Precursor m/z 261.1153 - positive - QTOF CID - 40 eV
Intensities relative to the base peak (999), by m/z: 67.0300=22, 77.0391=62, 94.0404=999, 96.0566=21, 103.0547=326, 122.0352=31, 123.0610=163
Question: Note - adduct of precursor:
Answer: [M+H]+
Question: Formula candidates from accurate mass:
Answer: C15H17ClN2 (0.0 ppm), C5H15ClF2N8 (+1.5 ppm), C13H13FN4O (+2.6 ppm), C16H12N4 (+7.0 ppm), C14H22Cl2 (-7.0 ppm); 19 CHNOPSFCl formulas within 10 ppm
Question: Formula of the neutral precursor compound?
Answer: C13H13FN4O
Question: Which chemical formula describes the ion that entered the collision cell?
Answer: C13H14FN4O+
Question: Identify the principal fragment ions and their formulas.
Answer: 123.0610 C8H8F+, 122.0352 C5H4N3O+, 103.0547 C8H7+, 94.0404 C4H4N3+, 77.0391 C6H5+
Question: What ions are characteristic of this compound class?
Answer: 77.0391 = phenyl
Question: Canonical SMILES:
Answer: Nc1nccnc1C(=O)NCCc1cccc(F)c1
